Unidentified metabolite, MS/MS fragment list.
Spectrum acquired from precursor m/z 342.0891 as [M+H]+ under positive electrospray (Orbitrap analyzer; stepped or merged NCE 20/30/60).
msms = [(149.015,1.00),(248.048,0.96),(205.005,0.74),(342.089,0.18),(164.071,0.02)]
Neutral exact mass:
341.0819
Deduce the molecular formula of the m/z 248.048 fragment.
C13H11ClNO2+
What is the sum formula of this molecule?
C19H16ClNO3
Give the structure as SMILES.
O=C(NCCOc1ccccc1)c1ccc(-c2ccc(Cl)cc2)o1
Exam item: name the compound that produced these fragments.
5-(4-chlorophenyl)-N-(2-phenoxyethyl)furan-2-carboxamide
